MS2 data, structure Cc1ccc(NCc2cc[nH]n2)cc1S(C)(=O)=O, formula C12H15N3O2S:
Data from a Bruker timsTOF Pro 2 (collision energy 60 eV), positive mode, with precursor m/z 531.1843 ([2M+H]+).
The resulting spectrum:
mz,intensity,formula
81.045,100,C4H5N2+
106.068,14,
159.093,9,
172.087,7,C10H10N3+
Ion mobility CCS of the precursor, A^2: 210.5
